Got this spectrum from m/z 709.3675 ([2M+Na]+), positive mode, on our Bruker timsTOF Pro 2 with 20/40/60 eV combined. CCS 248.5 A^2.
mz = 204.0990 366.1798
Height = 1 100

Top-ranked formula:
C19H25N3O3
Fragmentation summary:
366.1798 C19H25N3NaO3+
Give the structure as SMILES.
CCC(NC(=O)N1CCCC1c1ccc(COC)o1)c1ccncc1
What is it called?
2-[5-(methoxymethyl)furan-2-yl]-N-[1-(pyridin-4-yl)propyl]pyrrolidine-1-carboxamide
